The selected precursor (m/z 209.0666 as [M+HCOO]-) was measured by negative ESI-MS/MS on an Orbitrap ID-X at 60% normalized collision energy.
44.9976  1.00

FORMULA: C6H12O5
PRECURSOR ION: C7H13O7-
CLASS: Organooxygen compounds
NP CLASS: Carbohydrates > Polyols
SMILES: C1C(O)C(O)C(O)C(O)C1O
NAME: Desoxy-inosit
REPORTED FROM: Viscum coloratum, Viscum articulatum, Manilkara hexandra and others
